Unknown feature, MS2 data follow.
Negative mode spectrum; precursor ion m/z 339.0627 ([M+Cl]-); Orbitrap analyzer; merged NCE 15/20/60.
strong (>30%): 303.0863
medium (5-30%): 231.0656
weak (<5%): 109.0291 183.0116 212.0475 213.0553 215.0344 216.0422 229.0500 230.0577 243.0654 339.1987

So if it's [M+Cl]-, the molecule itself is 339.0627 - 34.9694 = 304.0933 Da.
Within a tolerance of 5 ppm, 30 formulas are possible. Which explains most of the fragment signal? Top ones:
C10H17N4O5P -1.2 ppm, 98%
C11H17ClN4O4 -1.8 ppm, 98%
C16H16O6 -4.6 ppm, 98%
Coverage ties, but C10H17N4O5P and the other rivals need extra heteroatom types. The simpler C16H16O6 is right (-4.6 ppm; RDBE 9).
Given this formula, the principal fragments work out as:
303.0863 C16H15O6-, loss of hydrogen chloride (ClH)
231.0656 C13H11O4-, loss of C3H5ClO2
230.0577 C13H10O4-, loss of C3H6ClO2
229.0500 C13H9O4-, loss of C3H7ClO2
216.0422 C12H8O4-, loss of C4H8ClO2
215.0344 C12H7O4-, loss of C4H9ClO2
213.0553 C13H9O3-, loss of C3H7ClO3
212.0475 C13H8O3-, loss of C3H8ClO3
Answer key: (R)-7-(Hydroxymethyl)-7,8-dihydro-6H-dibenzo[b,d]oxocine-3,7,10,11-tetraol (C16H16O6); SMILES OCC1(O)COc2cc(O)ccc2-c2cc(O)c(O)cc2C1
Exact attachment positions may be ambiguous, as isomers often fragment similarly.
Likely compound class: Organic oxygen compounds > Organooxygen compounds > Ethers
